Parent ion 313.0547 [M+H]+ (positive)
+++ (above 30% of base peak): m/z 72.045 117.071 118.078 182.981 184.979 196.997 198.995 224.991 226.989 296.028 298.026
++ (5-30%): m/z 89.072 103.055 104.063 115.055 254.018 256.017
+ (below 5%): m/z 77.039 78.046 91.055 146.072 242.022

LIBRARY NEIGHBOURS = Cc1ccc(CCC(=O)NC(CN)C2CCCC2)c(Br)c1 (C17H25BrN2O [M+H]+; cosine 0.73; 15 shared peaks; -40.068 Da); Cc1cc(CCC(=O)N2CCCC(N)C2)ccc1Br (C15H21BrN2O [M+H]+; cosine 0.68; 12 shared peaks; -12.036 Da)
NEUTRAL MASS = 312.0473
FORMULA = C13H17BrN2O2
NEUTRAL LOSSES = H3N (ammonia) to 296.028
SMILES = Cc1cc(CCC(=O)NCCC(N)=O)ccc1Br
INSTRUMENT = Bruker timsTOF Pro 2
COLLISION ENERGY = stepped 20/40/60 eV
CCS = 160.2
